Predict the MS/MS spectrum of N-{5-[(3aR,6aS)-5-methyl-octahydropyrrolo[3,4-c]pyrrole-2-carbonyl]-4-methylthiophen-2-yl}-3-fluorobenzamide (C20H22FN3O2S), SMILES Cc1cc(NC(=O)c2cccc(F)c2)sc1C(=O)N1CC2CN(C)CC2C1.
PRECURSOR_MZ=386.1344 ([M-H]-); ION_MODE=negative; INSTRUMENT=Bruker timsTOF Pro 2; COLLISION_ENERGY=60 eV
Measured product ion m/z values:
strong (>30%): 106.0287 155.0646
medium (5-30%): 82.9950 95.0295 110.0062 111.0141 136.9939 138.0017 223.0899 232.0233 234.0398 263.1099
CCS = 199.5
